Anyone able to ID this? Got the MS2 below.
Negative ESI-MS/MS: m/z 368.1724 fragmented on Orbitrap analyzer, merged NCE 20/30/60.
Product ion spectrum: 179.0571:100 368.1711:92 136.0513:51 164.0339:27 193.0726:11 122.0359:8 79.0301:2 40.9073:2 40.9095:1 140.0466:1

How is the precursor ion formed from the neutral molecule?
[M-H]-
Neutral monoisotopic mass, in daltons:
369.1801
What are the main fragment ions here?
193.0726 C8H9N4O2-, 179.0571 C7H7N4O2-, 164.0339 C6H4N4O2-
What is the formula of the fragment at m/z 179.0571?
C7H7N4O2-
Elemental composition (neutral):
C19H23N5O3
Detected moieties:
amide; benzene ring; imidazole; pyrimidine
Proposed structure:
CCC(C)c1ccc(NC(=O)Cn2cnc3c2c(=O)n(C)c(=O)n3C)cc1
